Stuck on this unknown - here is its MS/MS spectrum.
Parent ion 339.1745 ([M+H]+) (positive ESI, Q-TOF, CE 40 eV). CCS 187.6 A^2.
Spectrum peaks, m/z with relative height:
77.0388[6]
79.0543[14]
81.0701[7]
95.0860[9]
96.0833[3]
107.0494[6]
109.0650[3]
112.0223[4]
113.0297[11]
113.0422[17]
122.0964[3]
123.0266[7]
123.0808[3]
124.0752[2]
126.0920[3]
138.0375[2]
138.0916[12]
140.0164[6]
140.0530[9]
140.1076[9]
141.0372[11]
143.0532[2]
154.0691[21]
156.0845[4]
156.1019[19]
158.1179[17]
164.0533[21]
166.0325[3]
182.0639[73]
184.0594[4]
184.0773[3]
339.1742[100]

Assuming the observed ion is [M+H]+, M is 339.1745 - 1.0073 = 338.1672 Da.
Formula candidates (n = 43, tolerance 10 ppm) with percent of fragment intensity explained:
C17H26N2O3S +2.4 ppm, 95%
C11H27N6O2PS +5.4 ppm, 89%
C10H23FN8O2S +7.0 ppm, 90%
C12H24F2N6OS -8.3 ppm, 77%
Looks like C17H26N2O3S is the answer: fragments fit, +2.4 ppm, RDBE 6.
Consistent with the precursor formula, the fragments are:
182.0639 C9H12NOS+, loss of C8H15NO2
164.0533 C9H10NS+, loss of C8H17NO3
158.1179 C8H16NO2+, loss of C9H11NOS
156.1019 C8H14NO2+, loss of C9H13NOS
154.0691 C8H12NS+, loss of C9H15NO3
138.0916 C8H12NO+, loss of C9H15NO2S
79.0543 C6H7+, loss of C11H20N2O3S
Bond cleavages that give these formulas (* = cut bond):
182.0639 *C(=O)c1sc(C)nc1CC(C)C
158.1179 *N1CCC(CCC(=O)O)CC1
156.1019 *N1CCC(CCC(=O)O)CC1
154.0691 *c1sc(C)nc1CC(C)C
Spectrum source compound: Cc1nc(CC(C)C)c(C(=O)N2CCC(CCC(=O)O)CC2)s1, C17H26N2O3S.
